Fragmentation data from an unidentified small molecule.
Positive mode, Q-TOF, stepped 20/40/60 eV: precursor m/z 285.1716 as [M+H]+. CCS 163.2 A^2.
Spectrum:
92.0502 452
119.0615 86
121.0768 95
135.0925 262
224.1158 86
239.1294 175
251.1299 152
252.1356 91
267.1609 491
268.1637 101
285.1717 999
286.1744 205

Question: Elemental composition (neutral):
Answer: C16H20N4O
Question: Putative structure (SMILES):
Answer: Cc1cccc(C(=O)N(C)CC2CCn3ccnc3C2)n1
